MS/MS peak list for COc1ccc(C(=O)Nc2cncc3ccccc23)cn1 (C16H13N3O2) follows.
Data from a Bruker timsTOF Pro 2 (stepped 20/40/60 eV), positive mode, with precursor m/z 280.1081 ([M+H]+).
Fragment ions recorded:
#MZ	INTENSITY
80.0496	4
93.0210	7
95.0129	16
108.0447	14
117.0577	5
118.0650	4
136.0398	52
145.0764	5
146.0612	11
280.1087	100
